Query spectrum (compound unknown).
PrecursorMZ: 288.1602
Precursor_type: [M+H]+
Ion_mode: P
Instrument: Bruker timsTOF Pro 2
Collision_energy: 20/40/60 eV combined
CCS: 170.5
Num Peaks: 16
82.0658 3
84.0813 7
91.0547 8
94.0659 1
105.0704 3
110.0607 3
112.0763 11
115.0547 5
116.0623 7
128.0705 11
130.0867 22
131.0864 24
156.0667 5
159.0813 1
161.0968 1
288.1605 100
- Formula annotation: C17H21NO3
- Give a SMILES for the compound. C(=CCC(=O)N1CCC(C(=O)O)CC1)c1ccc(C)cc1
- Name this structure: 1-[4-(4-methylphenyl)but-3-enoyl]piperidine-4-carboxylic acid
